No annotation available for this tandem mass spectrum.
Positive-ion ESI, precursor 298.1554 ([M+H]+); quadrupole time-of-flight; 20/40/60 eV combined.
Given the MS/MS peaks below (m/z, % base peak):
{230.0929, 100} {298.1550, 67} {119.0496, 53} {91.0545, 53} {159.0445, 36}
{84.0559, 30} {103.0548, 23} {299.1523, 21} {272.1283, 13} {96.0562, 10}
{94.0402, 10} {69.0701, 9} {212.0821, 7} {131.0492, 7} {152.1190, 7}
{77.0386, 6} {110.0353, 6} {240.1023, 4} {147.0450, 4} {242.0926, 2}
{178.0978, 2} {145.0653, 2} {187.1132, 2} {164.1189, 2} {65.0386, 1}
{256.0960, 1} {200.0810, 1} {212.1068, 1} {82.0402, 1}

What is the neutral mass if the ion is [M+H]+? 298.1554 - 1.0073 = 297.1481 Da.
22 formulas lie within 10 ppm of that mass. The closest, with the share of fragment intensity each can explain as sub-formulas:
C10H19N9S -1.0 ppm, 72%
C17H19N3O2 +1.3 ppm, 91%
C14H20FN3O3 -2.5 ppm, 56%
C12H20ClN7 +4.2 ppm, 81%
C10H16FN9O +6.5 ppm, 56%
Result: C17H19N3O2 explains the most MS/MS signal at +1.3 ppm, RDBE 10.
Main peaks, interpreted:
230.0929 C12H12N3O2+, loss of C5H8
119.0496 C8H7O+, loss of C9H13N3O
103.0548 C8H7+, loss of C9H13N3O2
96.0562 C4H6N3+, loss of C13H14O2
94.0402 C4H4N3+, loss of C13H16O2
91.0545 C7H7+, loss of C10H13N3O2; benzyl/tropylium
84.0559 C3H6N3+, loss of C14H14O2
Here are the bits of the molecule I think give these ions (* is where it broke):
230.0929 *n1nccc1NC(=O)C1COc2ccccc21
119.0496 *C1COc2ccccc21
84.0559 *Nc1ccnn1*
In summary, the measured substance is CC(C1CC1)n1nccc1NC(=O)C1COc2ccccc21, of composition C17H19N3O2.
